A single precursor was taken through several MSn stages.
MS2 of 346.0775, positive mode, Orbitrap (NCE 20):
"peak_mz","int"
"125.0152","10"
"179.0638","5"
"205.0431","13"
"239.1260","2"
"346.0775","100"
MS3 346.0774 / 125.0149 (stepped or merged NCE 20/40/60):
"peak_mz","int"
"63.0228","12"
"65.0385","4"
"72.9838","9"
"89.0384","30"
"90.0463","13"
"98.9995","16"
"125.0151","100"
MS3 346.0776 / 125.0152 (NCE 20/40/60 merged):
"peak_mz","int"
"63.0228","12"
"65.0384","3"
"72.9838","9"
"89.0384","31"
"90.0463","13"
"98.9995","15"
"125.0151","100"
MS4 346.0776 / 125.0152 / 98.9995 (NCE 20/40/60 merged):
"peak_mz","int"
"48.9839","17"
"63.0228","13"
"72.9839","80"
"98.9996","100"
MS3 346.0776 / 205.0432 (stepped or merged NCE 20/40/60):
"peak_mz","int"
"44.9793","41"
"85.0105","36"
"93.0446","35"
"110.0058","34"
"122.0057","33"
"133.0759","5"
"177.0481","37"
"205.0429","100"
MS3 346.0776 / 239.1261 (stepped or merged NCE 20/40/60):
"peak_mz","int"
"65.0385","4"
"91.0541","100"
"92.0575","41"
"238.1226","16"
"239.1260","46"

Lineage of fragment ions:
C17H17ClN3OS+, minus C10H11N3OS gives C7H6Cl+, minus C2H2 gives C5H4Cl+
C17H17ClN3OS+, minus C7H8ClN gives C10H9N2OS+
What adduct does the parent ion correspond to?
[M+H]+
What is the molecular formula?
C17H16ClN3OS
Structure, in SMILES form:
c1cccn1-c1nc(CC)c(C(=O)NCc2ccccc2Cl)s1
